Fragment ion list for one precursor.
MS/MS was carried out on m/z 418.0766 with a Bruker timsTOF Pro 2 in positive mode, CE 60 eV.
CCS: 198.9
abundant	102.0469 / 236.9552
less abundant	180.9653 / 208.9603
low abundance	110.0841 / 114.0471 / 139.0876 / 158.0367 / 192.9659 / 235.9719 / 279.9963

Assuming [M+H]+, what neutral mass results? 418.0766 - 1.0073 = 417.0693 Da.
Elemental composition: C19H20BrN3O3, +1.2 ppm, RDBE 11.
Fragment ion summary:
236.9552 C10H6BrO2+, loss of C9H15N3O
208.9603 C9H6BrO+, loss of C10H15N3O2
192.9659 C9H6Br+, loss of C10H15N3O3
180.9653 C8H6Br+, loss of C11H15N3O3
114.0471 C9H6+, loss of C10H15BrN3O3
102.0469 C8H6+, loss of C11H15BrN3O3
Q: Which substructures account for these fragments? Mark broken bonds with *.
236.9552 *C(=O)c1oc2ccc(Br)cc2c1C
208.9603 *c1oc2ccc(Br)cc2c1C
Verdict: Cc1n[nH]c(C)c1C1COCCN1C(=O)c1oc2ccc(Br)cc2c1C (formula C19H20BrN3O3).
